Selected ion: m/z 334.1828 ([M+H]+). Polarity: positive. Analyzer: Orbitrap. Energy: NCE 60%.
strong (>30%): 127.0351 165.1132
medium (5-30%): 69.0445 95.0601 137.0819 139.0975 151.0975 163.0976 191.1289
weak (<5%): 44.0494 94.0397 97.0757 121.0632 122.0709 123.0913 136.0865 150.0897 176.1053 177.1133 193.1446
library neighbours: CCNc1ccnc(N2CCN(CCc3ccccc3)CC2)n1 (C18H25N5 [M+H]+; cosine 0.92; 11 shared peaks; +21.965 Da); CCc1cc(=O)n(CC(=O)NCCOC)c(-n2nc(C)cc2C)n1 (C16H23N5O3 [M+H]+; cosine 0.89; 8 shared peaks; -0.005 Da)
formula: C17H21F2N5
smiles: CCNc1ccnc(N2CCN(Cc3ccc(F)c(F)c3)CC2)n1
